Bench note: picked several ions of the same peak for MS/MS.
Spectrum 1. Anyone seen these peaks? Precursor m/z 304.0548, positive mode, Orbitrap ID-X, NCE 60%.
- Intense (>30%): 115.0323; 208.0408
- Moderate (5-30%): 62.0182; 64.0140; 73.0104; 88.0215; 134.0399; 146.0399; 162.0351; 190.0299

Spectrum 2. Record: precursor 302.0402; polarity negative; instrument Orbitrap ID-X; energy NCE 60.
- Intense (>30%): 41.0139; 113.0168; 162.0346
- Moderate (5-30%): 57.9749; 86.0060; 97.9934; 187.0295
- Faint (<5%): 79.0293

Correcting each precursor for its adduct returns 303.0475 from 304.0548 as [M+H]+; 303.0475 from 302.0402 as [M-H]-.
Molecular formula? C14H10FN3O2S
Major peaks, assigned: from the [M+H]+ precursor, 190.0299 C10H5FNO2+, 162.0351 C9H5FNO+, 146.0399 C9H5FN+, 134.0399 C8H5FN+, 115.0323 C4H7N2S+
Proposed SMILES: Cc1cnc(NC(=O)c2c[nH]c3c(F)cccc3c2=O)s1
